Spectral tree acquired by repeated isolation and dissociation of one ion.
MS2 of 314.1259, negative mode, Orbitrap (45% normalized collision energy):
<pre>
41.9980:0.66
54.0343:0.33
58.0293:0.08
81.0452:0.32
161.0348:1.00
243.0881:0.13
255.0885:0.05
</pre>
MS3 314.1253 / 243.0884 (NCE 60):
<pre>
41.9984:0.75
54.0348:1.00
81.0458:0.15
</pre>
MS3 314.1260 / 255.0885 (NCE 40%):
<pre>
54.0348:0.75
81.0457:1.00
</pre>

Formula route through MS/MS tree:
C15H16N5O3-, minus C3H5NO gives C12H11N4O2-
C15H16N5O3-, minus C2H5NO gives C13H11N4O2-
{"adduct": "[M-H]-", "formula": "C15H17N5O3", "smiles": "Cn1nccc1C(=O)Nc1ccc(C(=O)NCCC(N)=O)cc1"}
